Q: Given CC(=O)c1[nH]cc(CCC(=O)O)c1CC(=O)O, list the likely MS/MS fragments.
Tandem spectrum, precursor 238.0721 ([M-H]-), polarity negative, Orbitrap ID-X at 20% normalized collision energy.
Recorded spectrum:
- dominant, 30-100%: 194.0813
- intermediate, 5-30%: 122.0608 150.0921 152.0713
